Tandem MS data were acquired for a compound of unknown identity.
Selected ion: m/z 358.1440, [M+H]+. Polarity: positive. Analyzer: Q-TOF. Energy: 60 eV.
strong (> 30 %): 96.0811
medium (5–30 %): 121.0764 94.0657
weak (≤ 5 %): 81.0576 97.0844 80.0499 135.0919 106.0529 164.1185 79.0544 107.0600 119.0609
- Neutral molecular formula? C18H20ClN5O
- Tentative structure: Clc1cccc(-c2noc(CCN3CCC(c4ncc[nH]4)CC3)n2)c1
